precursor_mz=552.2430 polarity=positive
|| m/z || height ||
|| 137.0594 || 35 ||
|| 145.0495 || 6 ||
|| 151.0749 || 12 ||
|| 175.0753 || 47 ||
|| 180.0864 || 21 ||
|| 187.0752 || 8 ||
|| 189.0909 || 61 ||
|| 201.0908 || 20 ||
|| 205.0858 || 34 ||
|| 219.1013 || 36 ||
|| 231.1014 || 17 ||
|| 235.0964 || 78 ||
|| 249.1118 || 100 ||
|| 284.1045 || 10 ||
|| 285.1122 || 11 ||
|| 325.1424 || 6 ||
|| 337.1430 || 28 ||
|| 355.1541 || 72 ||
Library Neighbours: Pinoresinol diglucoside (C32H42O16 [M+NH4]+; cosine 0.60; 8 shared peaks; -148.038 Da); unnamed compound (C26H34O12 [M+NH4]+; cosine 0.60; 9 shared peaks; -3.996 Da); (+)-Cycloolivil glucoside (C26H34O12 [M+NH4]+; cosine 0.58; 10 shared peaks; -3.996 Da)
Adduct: [M+NH4]+
Formula: C27H34O11
Precursor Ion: C27H38NO11+
Class: Lignans, neolignans and related compounds > Lignan glycosides
Smiles: COc1ccc(C2OCC3C(c4ccc(OC5OC(CO)C(O)C(O)C5O)c(OC)c4)OCC23)cc1OC
Name: Phillyrin
Main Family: Oleaceae
Instrument: Orbitrap ID-X
Collision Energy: NCE 15%
